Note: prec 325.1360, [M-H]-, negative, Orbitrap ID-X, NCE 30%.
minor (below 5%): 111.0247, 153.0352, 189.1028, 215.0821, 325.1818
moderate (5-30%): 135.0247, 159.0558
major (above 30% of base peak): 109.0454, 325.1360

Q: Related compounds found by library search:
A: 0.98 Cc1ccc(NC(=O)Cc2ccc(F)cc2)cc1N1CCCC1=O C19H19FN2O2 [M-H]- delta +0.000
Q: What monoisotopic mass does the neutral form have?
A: 326.1431
Q: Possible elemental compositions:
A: C19H19FN2O2 (+0.7 ppm), C14H22F4N2S (-2.2 ppm), C16H23ClF4 (+2.6 ppm); 23 CHNOPSFCl formulas within 5 ppm
Q: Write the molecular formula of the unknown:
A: C19H19FN2O2
Q: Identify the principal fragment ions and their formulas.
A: 215.0821 C12H11N2O2-; 189.1028 C11H13N2O-; 159.0558 C9H7N2O-; 135.0247 C8H4FO-; 109.0454 C7H6F-
Q: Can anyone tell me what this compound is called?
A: 2-(4-fluorophenyl)-N-[4-(2-oxopiperidin-1-yl)phenyl]acetamide
Q: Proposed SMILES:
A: O=C(Cc1ccc(F)cc1)Nc1ccc(N2CCCCC2=O)cc1
